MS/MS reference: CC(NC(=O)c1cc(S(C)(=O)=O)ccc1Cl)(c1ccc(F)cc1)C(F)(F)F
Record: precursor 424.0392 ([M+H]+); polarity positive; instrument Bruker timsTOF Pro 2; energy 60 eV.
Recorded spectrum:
BIG PEAKS (> 30 %): 127.0357 | MID-SIZE PEAKS (5–30 %): 121.0454 / 137.9872 [C7H3ClO+] / 141.0515 / 145.0265 / 151.0358 [C9H5F2+] / 171.0420 [C9H6F3+] / 216.9725 | SMALL PEAKS (≤ 5 %): 138.9947 [C7H4ClO+] / 155.0137 / 188.9777 [C7H6ClO2S+] / 191.0483 [C9H7F4+]
Ion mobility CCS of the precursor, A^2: 188.7
